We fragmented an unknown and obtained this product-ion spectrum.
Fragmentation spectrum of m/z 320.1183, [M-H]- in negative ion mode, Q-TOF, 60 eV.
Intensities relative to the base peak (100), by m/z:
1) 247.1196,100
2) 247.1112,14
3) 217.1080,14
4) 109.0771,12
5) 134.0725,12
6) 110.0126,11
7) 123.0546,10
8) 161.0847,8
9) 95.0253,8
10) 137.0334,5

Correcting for [M-H]-, the parent compound comes out at 320.1183 + 1.0073 = 321.1256 Da.
Accurate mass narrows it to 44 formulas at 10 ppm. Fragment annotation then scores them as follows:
C14H19N5O2S -1.2 ppm, 100%
C11H20FN5O3S -4.7 ppm, 100%
C14H16FN5O3 +5.8 ppm, 100%
Spectrum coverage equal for C14H19N5O2S and C14H16FN5O3. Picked C14H19N5O2S, -1.2 ppm, RDBE 8.
Major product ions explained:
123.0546 C6H7N2O-, loss of C8H11N3OS
109.0771 C6H9N2-, loss of C8H9N3O2S
Fragment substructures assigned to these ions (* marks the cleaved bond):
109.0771 *c1c(C)nn(C)c1C
Output: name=(2S,3S)-N-(5-methyl-1,3,4-thiadiazol-2-yl)-2-(1,3,5-trimethyl-1H-pyrazol-4-yl)oxolane-3-carboxamide; formula=C14H19N5O2S; smiles=Cn1nc(C)c(C2OCCC2C(=O)Nc2nnc(C)s2)c1C
